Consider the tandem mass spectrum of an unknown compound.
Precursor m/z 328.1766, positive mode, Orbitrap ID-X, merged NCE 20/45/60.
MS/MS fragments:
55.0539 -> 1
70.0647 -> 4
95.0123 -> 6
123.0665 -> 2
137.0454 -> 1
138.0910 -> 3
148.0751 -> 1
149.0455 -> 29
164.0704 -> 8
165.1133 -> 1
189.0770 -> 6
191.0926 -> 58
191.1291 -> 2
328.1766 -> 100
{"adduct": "[M+H]+", "formula": "C17H21N5O2", "groups": "methoxy, aniline nitrogen, urea, benzene ring, pyrrolidine, pyrimidine", "smiles": "COc1ccc(C)cc1NC(=O)Nc1cnc(N2CCCC2)nc1"}
